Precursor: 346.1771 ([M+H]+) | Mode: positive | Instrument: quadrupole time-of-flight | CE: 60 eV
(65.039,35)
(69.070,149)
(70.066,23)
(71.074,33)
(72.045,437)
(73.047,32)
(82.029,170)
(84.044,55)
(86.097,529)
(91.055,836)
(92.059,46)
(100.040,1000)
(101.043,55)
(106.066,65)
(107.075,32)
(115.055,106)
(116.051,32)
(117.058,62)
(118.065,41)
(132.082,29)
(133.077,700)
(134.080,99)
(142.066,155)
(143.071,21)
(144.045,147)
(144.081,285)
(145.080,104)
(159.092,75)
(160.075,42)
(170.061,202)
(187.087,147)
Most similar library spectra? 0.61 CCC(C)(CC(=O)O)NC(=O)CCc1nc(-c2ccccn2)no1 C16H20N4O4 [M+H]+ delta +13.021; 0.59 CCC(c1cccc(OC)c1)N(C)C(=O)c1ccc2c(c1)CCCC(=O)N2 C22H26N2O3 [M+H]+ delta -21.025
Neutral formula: C18H23N3O4
What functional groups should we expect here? carboxylic acid; amide; benzene ring
Which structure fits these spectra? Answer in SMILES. Cc1ccc(-c2noc(CCC(=O)NC(C(=O)O)C(C)(C)C)n2)cc1
